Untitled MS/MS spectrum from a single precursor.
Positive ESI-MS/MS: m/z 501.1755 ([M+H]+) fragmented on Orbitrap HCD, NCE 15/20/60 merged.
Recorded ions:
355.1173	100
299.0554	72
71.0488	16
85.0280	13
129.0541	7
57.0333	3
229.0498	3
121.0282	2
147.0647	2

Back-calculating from [M+H]+, 501.1755 - 1.0073 yields a neutral mass of 500.1682 Da.
Exam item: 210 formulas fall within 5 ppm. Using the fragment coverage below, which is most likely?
C26H28O10 0.0 ppm, 100%
C22H24F4N4O5 -0.1 ppm, 100%
C17H30FN4O10P -0.3 ppm, 100%
C21H33N4O4PS2 +0.3 ppm, 100%
C21H25N8O5P -0.7 ppm, 100%
Result: C26H28O10 (0.0 ppm, RDBE 13). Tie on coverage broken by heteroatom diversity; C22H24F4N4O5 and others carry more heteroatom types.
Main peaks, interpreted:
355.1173 C20H19O6+, loss of an anhydro-deoxyhexose (C6H10O4)
299.0554 C16H11O6+, loss of C10H18O4
129.0541 C6H9O3+, loss of C20H20O7
85.0280 C4H5O2+, loss of C22H24O8
71.0488 C4H7O+, loss of C22H22O9
57.0333 C3H5O+, loss of C23H24O9
Rough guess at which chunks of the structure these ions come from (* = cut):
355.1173 *Oc1c(-c2ccc(O)cc2)oc2c(CC=C(C)C)c(O)cc(O)c2c1=O
299.0554 *Cc1c(O)cc(O)c2c(=O)c(O*)c(-c3ccc(O)cc3)oc12
85.0280 *C(C)C(O)C(*)O
57.0333 *C(C)C(*)O
What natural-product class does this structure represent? Shikimates and Phenylpropanoids > Flavonoids > Flavonols
Taken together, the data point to Baohuoside II (C26H28O10; CC(C)=CCc1c(O)cc(O)c2c(=O)c(OC3OC(C)C(O)C(O)C3O)c(-c3ccc(O)cc3)oc12).
